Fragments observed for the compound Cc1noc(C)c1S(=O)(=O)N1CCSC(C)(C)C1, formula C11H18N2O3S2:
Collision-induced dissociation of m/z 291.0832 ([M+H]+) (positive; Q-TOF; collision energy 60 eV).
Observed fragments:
72.081 (23), 73.011 (45), 80.051 (11), 82.029 (19), 82.065 (22), 84.081 (100), 87.027 (17), 88.021 (22), 97.052 (84), 101.042 (13), 102.038 (21), 115.044 (15)
CCS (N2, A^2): 164.7
